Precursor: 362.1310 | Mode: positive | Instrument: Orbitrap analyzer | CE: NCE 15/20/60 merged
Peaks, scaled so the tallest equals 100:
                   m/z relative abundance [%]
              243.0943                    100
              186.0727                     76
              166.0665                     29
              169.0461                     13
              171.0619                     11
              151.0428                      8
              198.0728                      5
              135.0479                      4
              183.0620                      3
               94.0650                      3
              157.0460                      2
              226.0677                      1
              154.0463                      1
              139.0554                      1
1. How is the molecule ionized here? [M+H]+
2. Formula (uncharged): C18H17F2N3O3
3. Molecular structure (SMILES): COc1cc(F)c(C2CNC(=O)C2NC(=O)Nc2ccccc2)c(F)c1
